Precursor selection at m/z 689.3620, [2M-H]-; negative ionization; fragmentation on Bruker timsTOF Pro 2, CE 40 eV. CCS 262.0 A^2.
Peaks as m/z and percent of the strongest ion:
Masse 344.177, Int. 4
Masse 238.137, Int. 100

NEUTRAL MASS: 345.1853
FORMULA: C19H24FN3O2
RDBE: 9
